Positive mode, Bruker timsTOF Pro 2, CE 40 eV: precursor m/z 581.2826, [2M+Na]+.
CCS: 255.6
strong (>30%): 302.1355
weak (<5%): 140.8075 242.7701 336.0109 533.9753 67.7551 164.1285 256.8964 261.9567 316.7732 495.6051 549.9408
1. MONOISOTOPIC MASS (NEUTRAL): 279.1471
2. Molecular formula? C15H21NO4
3. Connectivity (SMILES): CCC(CC)C1CCN(C(=O)c2cc(C(=O)O)co2)C1
